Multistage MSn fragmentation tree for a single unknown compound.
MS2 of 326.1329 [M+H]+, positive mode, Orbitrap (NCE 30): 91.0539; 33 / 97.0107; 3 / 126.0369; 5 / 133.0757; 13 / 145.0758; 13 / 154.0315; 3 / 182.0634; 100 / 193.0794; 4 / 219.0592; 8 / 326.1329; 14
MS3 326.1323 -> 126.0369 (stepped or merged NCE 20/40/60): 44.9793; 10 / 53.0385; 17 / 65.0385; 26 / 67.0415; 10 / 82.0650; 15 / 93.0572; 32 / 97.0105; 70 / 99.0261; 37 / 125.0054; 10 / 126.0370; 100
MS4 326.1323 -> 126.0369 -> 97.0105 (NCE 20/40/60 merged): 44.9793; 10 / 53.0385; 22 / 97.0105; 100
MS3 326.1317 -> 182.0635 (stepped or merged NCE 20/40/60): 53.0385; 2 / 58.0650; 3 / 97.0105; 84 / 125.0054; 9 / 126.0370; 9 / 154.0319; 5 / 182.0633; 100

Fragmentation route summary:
C18H20N3OS+ -(C12H12N2O)-> C6H8NS+ -(CH3N)-> C5H5S+
C18H20N3OS+ -(C9H8N2)-> C9H12NOS+
Formula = C18H19N3OS
Smiles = O=C(Cc1cccs1)NCCCn1ccnc1-c1ccccc1
